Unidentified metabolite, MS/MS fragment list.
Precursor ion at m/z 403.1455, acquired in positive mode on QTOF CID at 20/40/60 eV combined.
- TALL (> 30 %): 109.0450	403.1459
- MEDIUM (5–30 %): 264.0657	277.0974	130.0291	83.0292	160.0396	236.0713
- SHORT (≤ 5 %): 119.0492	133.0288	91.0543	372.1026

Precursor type [M+H]+; M(neutral) = 403.1455 - 1.0073 = 402.1382 Da.
Elemental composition C24H19FN2O3 (+0.6 ppm, RDBE 16), picked from 162 formulas within 10 ppm.
Annotated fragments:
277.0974 C17H13N2O2+, loss of C7H7FO
264.0657 C16H10NO3+, loss of C8H10FN
160.0396 C9H6NO2+, loss of C15H14FNO
130.0291 C8H4NO+, loss of C16H16FNO2
109.0450 C7H6F+, loss of C17H14N2O3; fluorobenzyl
Bond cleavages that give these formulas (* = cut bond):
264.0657 *C(=O)c1cccc(CN2C(=O)c3ccccc3C2=O)c1
160.0396 *CN1C(=O)c2ccccc2C1=O
130.0291 *c1cccc(C(=O)N(*)C)c1
109.0450 *Cc1ccccc1F
Best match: c1c(CN2C(=O)c3ccccc3C2=O)cccc1C(=O)N(C)Cc1ccccc1F [C24H19FN2O3]
